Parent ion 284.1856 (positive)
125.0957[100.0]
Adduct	[M+H]+
Candidate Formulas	C15H25NO4 (-0.1 ppm), C8H25N7O2S (-2.5 ppm), C12H26FNO5 (-4.2 ppm); 8 CHNOPSFCl formulas within 5 ppm
Formula	C15H25NO4
Fragments	125.0957 C8H13O+
Smiles	COC(=O)C1(NC(=O)C2C(C)(C)C2(C)C)CCOCC1
Instrument	Orbitrap ID-X
Collision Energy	NCE 20%
